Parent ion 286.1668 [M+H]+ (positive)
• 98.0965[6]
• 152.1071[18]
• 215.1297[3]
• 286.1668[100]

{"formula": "C15H19N5O", "fragments": "152.1071 C9H14NO+; 98.0965 C6H12N+", "smiles": "C=CC(=O)N1CC(Nc2ncnc3[nH]ccc23)CCC1C", "instrument": "Orbitrap ID-X", "collision_energy": "20% (normalized)"}
